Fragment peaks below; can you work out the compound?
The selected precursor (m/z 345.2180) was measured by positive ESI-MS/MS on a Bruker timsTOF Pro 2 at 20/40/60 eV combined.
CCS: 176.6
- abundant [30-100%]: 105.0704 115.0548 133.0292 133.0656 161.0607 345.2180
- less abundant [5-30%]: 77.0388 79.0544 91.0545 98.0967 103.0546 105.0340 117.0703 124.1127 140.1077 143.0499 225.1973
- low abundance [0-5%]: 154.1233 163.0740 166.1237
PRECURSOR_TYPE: [M+H]+. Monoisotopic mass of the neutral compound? 344.2100. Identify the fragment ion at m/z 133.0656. C9H9O+. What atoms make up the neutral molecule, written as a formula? C20H28N2O3. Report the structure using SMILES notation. C1COC(C)CN1C1CCN(C(=O)c2ccccc2OC2CC2)CC1.
